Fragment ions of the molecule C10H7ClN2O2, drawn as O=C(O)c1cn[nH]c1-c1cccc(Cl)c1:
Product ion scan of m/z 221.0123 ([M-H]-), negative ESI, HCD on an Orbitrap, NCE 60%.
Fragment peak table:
90.034[46]  91.019[15]  114.034[100]  141.046[35]  177.022[56]
